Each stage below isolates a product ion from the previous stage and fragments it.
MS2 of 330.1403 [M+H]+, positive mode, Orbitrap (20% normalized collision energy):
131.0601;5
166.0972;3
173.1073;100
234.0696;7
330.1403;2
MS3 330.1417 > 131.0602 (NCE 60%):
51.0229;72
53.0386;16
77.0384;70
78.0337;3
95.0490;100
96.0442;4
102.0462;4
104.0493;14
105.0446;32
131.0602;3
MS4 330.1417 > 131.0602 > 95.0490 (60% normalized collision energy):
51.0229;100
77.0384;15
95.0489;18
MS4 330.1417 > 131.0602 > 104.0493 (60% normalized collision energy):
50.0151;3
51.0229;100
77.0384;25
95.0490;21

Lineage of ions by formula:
C18H18F2N3O+ -(C10H11F2NO)-> C8H7N2+ -(CHN)-> C7H6N+
What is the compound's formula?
C18H17F2N3O
Identify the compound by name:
3,4-DIFLUORO-N-{[1-(PROPAN-2-YL)-1H-INDAZOL-3-YL]METHYL}BENZAMIDE
Deduced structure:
CC(C)n1nc(CNC(=O)c2ccc(F)c(F)c2)c2ccccc21
